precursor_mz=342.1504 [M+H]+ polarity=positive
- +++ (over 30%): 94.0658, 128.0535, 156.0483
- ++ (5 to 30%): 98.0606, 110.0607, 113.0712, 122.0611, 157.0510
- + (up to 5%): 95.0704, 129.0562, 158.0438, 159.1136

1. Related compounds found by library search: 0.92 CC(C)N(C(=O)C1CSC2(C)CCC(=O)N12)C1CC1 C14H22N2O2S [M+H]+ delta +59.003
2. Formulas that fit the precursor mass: C15H23F4NOS (-1.5 ppm), C12H27N3O4S2 (-3.4 ppm), C14H21FN5O2P (+4.2 ppm), C11H25FN5O2PS (-5.7 ppm), C15H23N3O4S (+6.4 ppm); 50 CHNOPSFCl formulas within 10 ppm
3. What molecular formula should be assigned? C15H23N3O4S
4. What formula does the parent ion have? C15H24N3O4S+
5. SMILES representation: C1CC2(C)SCC(C(=O)N3CCN(C(=O)OCC)CC3)N2C1=O
6. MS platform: Bruker timsTOF Pro 2
7. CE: 40 eV
8. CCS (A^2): 179.7
